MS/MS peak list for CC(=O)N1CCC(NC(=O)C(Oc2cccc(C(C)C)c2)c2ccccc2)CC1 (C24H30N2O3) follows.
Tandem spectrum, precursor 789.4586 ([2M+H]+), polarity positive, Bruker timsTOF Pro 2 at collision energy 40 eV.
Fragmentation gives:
Mass | Rel. Int.
395.233 | 100
143.119 | 76
124.077 | 66
259.146 | 64
126.092 | 22
225.126 | 19
377.224 | 12
231.149 | 12
82.066 | 8
114.091 | 4
146.061 | 4
